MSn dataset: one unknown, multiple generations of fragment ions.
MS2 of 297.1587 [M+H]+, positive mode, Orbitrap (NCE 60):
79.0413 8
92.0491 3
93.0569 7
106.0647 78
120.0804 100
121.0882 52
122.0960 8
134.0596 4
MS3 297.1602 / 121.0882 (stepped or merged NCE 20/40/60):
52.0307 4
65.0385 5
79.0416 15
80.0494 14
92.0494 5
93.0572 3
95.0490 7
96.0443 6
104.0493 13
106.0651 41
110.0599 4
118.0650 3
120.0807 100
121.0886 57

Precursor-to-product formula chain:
C18H21N2O2+, minus C10H10NO2 gives C8H11N+
Write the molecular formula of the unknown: C18H20N2O2
Q: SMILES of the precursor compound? COc1ccc2c(c1)CCN2C(=O)C(C)(C)c1cccnc1
